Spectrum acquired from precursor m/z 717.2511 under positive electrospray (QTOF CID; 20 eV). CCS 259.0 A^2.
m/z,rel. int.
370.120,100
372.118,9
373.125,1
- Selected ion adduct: [2M+Na]+
- Candidate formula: C17H21N3O3S
